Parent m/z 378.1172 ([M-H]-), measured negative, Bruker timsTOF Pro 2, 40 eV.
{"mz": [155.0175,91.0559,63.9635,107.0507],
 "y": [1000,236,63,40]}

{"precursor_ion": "C22H20NO3S-", "formula": "C22H21NO3S", "smiles": "Cc1ccc(S(=O)(=O)CCC(=O)Nc2ccccc2-c2ccccc2)cc1"}
